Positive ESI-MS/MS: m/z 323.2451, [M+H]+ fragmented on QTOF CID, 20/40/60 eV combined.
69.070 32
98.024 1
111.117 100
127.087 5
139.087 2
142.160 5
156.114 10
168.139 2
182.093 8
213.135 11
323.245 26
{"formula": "C17H30N4O2", "precursor_ion": "C17H31N4O2+", "groups": "urea", "smiles": "C1CCC(C(C)N(C)C(=O)NCCc2nc(C(C)C)no2)CC1", "name": "1-(1-cyclohexylethyl)-1-methyl-3-{2-[3-(propan-2-yl)-1,2,4-oxadiazol-5-yl]ethyl}urea"}
